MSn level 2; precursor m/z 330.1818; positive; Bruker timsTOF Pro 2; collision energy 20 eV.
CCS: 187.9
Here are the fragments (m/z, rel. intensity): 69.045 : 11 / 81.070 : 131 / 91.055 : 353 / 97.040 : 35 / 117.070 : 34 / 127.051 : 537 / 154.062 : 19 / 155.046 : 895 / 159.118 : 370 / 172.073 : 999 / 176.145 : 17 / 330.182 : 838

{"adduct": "[M+H]+", "precursor_ion": "C18H24N3O3+", "fragments": "172.073 C6H10N3O3+; 159.118 C12H15+; 155.046 C6H7N2O3+; 127.051 C5H7N2O2+; 117.070 C9H9+; 97.040 C4H5N2O+; 91.055 C7H7+; 81.070 C6H9+", "diagnostic_ions": "91.055 = benzyl/tropylium", "formula": "C18H23N3O3", "smiles": "Cc1noc(COCC(=O)NC2CCC(c3ccccc3)CC2)n1", "name": "2-[(3-methyl-1,2,4-oxadiazol-5-yl)methoxy]-N-(4-phenylcyclohexyl)acetamide"}
